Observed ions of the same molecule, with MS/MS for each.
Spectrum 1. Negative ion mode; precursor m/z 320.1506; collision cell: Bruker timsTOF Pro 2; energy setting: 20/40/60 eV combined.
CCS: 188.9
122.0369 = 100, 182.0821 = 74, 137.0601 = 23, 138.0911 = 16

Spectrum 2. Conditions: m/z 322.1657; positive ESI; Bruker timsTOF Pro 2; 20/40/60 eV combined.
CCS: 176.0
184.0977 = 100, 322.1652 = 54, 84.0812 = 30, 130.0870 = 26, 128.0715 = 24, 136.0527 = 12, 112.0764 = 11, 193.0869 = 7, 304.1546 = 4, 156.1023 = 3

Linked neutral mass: 321.1579 from 320.1506 as [M-H]-; 321.1584 from 322.1657 as [M+H]+
FORMULA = C17H23NO5
FRAGMENTS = from the [M+H]+ precursor, 184.0977 C9H14NO3+, 136.0527 C8H8O2+, 130.0870 C6H12NO2+, 128.0715 C6H10NO2+, 84.0812 C5H10N+
SMILES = COc1cc(C)ccc1OCCC(=O)N1CCCC(C(=O)O)C1
